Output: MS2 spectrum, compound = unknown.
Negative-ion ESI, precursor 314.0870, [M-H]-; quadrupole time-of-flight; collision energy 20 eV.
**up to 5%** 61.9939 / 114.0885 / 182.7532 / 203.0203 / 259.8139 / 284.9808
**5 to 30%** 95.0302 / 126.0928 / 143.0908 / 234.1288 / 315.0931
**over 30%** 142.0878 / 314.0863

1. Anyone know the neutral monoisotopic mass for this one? 315.0941
2. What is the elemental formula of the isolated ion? C14H17FNO4S-
3. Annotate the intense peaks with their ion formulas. 142.0878 C7H12NO2-; 126.0928 C7H12NO-; 95.0302 C6H4F-
4. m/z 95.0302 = C6H4F-
5. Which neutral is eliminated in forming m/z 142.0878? C7H5FO2S
6. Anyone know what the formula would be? C14H18FNO4S
7. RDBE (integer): 6
8. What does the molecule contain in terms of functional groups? carboxylic acid; sulfonamide; benzene ring; aryl fluoride
9. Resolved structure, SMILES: O=C(O)C1CCC(NS(=O)(=O)Cc2cccc(F)c2)CC1
10. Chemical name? 4-[(3-fluorophenyl)methanesulfonamido]cyclohexane-1-carboxylic acid
